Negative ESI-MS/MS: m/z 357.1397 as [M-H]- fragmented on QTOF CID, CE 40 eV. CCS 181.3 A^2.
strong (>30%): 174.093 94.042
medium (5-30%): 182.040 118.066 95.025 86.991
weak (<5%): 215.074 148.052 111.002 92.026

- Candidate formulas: C18H22N4O2S (+1.8 ppm), C13H23ClN8S (+4.1 ppm), C19H23N2O3P (+6.6 ppm), C23H22N2S (-9.5 ppm); 78 CHNOPSFCl formulas within 10 ppm
- Formula: C18H22N4O2S
- Note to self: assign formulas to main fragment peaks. 174.093 C11H12NO-; 118.066 C8H8N-; 86.991 C3H3OS-
- Notes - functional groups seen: amide; thioether; benzene ring; pyrimidine
- What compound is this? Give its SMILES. CCC(=O)Nc1ccc(C(C)NC(=O)C(C)Sc2ncccn2)cc1
